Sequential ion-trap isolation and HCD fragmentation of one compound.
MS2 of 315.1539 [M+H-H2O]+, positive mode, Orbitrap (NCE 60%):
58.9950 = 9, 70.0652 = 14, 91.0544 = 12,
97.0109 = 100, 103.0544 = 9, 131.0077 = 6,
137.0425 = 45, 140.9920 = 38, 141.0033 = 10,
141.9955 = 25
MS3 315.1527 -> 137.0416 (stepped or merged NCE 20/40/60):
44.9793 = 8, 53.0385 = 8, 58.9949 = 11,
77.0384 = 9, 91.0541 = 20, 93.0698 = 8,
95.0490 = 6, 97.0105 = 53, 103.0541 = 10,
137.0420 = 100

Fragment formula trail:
C18H23N2OS+ -(C10H14N2O)-> C8H9S+
Composition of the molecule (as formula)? C18H24N2O2S. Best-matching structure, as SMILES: CC(O)(CNC(=O)NCCCc1ccccc1)Cc1ccsc1.
